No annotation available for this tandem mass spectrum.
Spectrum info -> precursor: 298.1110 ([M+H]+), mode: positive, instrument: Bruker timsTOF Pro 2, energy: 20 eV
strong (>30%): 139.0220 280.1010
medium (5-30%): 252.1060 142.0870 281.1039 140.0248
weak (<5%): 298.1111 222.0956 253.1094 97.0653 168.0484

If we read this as [M+H]+, the neutral should be 298.1110 - 1.0073 = 297.1037 Da.
Of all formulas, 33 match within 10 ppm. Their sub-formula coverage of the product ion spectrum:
C14H19NO4S +0.8 ppm, 93%
C8H20N5O3PS +4.3 ppm, 93%
C12H16FN5OS -7.5 ppm, 67%
C10H15N7O2S +9.9 ppm, 61%
Candidate C14H19NO4S preferred (+0.8 ppm, RDBE 6); candidates such as C8H20N5O3PS achieve the same coverage only with more heteroatom kinds.
Working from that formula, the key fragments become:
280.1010 C14H18NO3S+, loss of water (H2O)
252.1060 C13H18NO2S+, loss of formic acid (or H2O + CO) (CH2O2)
222.0956 C12H16NOS+, loss of C2H4O3
142.0870 C7H12NO2+, loss of C7H8O2S
139.0220 C7H7OS+, loss of C7H13NO3
Here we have 4-{[(4,5-dimethylthiophen-2-yl)formamido]methyl}oxane-4-carboxylic acid, C14H19NO4S, whose SMILES is Cc1cc(C(=O)NCC2(C(=O)O)CCOCC2)sc1C.
